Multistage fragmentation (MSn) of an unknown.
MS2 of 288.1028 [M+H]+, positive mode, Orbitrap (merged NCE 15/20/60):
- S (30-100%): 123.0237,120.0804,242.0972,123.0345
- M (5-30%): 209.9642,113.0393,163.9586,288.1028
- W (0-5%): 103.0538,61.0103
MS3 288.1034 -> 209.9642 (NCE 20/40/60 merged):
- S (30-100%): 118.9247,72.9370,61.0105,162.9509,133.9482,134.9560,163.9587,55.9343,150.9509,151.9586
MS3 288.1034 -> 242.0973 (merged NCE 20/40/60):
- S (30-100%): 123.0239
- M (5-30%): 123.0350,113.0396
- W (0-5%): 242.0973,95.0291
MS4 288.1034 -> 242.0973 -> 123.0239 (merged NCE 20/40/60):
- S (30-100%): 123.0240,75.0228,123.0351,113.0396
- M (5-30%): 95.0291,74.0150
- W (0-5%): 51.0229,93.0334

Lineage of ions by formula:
C16H15FNO3+ -(CH2O2)-> C15H13FNO+ -(C8H9N)-> C7H4FO+
MolecularFormula: C16H14FNO3. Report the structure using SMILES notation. C(=O)(NC(Cc1ccccc1)C(=O)O)c1ccc(F)cc1.
